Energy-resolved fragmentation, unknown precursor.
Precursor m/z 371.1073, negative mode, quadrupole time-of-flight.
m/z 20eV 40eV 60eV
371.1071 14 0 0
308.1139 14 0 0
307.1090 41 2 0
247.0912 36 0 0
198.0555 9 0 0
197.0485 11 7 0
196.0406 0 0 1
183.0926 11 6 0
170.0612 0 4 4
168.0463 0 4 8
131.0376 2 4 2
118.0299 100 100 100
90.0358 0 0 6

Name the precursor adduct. [M-H]-. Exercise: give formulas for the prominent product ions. 307.1090 C18H15N2O3-, 197.0485 C12H7NO2-, 118.0299 C7H4NO-. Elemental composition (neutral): C19H20N2O4S. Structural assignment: CS(=O)C1(CNC(=O)c2ccc(COc3ccccc3C#N)o2)CCC1.
